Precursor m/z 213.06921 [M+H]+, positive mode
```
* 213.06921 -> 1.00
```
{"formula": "C9H12N2O2S", "instrument": "Orbitrap ID-X", "collision_energy": "NCE 20%"}
